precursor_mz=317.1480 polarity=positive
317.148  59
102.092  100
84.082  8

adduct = [M+H]+
formula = C15H19F3N2O2
fragments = 102.092 C5H12NO+, 84.082 C5H10N+
rdbe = 6
smiles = FC(F)(F)c1ccc(C(C)NC(=O)N2CCCC2CO)cc1
instrument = Bruker timsTOF Pro 2
collision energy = 20 eV
ccs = 174.7
